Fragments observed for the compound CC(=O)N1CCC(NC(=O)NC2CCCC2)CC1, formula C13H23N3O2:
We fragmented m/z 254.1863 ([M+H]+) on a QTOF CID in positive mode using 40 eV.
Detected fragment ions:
[169.1016, 4%]
[143.1177, 3%] "C7H15N2O+"
[127.0868, 10%] "C6H11N2O+"
[126.0922, 89%] "C7H12NO+"
[105.0686, 4%]
[94.0644, 3%] "C6H8N+"
[84.0807, 100%] "C5H10N+"
[72.0443, 6%] "C3H6NO+"
[69.0704, 18%] "C5H9+"
